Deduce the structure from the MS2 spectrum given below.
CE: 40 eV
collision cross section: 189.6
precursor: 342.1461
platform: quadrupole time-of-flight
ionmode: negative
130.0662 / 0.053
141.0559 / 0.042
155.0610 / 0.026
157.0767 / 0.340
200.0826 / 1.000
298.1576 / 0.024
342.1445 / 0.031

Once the [M-H]- adduct is accounted for, M = 342.1461 + 1.0073 = 343.1534 Da.
For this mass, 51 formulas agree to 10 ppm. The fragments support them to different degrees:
C18H21N3O4 +0.5 ppm, 100%
C11H21N9O2S -1.5 ppm, 100%
C12H22N7O3P +3.5 ppm, 100%
Tied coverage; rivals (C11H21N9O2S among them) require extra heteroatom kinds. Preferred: C18H21N3O4, +0.5 ppm, RDBE 10.
Explained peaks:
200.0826 C11H10N3O-, loss of C7H10O3
157.0767 C10H9N2-, loss of C8H11NO4
141.0559 C7H9O3-, loss of C11H11N3O
Identified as 2-{3-[3-methyl-4-(1H-pyrazol-1-yl)benzamido]oxan-3-yl}acetic acid (C18H21N3O4); SMILES: Cc1cc(C(=O)NC2(CC(=O)O)CCCOC2)ccc1-n1cccn1
Note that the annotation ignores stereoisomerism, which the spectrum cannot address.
